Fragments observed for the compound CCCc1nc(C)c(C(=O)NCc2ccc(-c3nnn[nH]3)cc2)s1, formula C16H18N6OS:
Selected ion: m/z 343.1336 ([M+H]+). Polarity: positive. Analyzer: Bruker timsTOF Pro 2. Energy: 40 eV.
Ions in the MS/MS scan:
Big peaks (above 30% of base peak): 271.0778 [C12H11N6S+]	197.0715	185.0749 [C8H13N2OS+]	168.0481 [C8H10NOS+]	142.0689 [C7H12NS+]	131.0609	113.0298 [C5H7NS+]
Mid-size peaks (5-30%): 300.1173
